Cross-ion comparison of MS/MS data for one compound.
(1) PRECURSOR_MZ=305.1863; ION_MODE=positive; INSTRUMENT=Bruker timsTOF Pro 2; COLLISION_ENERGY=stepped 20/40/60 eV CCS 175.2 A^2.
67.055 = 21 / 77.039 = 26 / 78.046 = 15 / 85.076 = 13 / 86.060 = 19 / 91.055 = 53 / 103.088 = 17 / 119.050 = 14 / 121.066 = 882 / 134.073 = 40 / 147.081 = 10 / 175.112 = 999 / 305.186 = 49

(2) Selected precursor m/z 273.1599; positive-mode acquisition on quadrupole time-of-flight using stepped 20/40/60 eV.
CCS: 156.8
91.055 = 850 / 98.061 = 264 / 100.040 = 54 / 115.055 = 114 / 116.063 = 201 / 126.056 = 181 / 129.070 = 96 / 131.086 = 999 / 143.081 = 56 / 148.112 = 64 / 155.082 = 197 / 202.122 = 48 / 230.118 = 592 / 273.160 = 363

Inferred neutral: 304.1790 from 305.1863 as [M+H]+, 304.1788 from 273.1599 as [M+H-CH3OH]+
Q: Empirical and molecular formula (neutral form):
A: C17H24N2O3
Q: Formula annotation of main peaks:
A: from the [M+H-CH3OH]+ precursor, 230.118 C14H16NO2+, 155.082 C7H11N2O2+, 131.086 C10H11+, 116.063 C9H8+, 91.055 C7H7+
Q: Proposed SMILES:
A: COc1ccc(C2(C(=O)NCCNC(C)=O)CCCC2)cc1
